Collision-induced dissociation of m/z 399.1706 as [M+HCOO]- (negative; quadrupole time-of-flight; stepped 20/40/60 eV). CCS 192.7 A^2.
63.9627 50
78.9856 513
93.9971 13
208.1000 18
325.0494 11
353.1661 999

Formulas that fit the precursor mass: C16H26N4O3S (-0.5 ppm), C13H27FN4O4S (-3.7 ppm), C22H27O2P (-7.0 ppm), C10H24FN8O3P (+8.7 ppm); 51 CHNOPSFCl formulas within 10 ppm. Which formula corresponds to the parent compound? C16H26N4O3S. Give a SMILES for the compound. Cn1ncc2c1CCN(S(C)(=O)=O)C2C(=O)NCCCC1CCC1.
